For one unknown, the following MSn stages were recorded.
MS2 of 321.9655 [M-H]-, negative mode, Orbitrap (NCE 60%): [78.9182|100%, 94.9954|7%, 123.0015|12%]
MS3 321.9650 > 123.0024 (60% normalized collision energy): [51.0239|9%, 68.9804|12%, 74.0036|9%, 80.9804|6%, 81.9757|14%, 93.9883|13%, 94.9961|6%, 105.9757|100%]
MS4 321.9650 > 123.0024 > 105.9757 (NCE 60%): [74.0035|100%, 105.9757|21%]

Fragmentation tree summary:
C12H9BrN3OS- -(C7H6BrNO)-> C5H3N2S- -(H3N)-> C5NS-
{"formula": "C12H10BrN3OS", "smiles": "O=C(NN=Cc1ccc(Br)s1)Nc1ccccc1"}
